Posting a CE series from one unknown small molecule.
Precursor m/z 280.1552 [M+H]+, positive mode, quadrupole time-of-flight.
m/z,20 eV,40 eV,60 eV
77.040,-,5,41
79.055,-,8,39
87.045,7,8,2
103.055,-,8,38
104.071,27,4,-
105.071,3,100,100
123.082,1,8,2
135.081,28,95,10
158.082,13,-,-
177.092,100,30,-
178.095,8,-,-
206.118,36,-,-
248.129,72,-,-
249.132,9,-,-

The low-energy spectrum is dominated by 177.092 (C11H13O2+), the high-energy spectrum by 105.071 (C8H9+).
Which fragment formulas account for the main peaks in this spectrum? 248.129 C14H18NO3+; 206.118 C12H16NO2+; 177.092 C11H13O2+; 158.082 C7H12NO3+; 135.081 C9H11O+; 105.071 C8H9+; 104.071 C4H10NO2+; 103.055 C8H7+. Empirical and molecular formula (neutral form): C15H21NO4. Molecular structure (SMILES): COC(=O)CCNC(=O)CCOc1cc(C)ccc1C.
